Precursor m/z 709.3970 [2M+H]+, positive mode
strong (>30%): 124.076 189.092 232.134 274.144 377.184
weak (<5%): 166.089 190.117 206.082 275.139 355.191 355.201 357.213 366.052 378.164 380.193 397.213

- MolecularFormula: C21H26N2O3
- Calculate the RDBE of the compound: 10
- Moieties: amide, benzene ring, morpholine
- Structural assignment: Cn1cccc1C1COCCN1C(=O)c1cccc(OC2CCCC2)c1
- Instrument: Bruker timsTOF Pro 2
- Which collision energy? 40 eV
- Collision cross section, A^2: 266.4
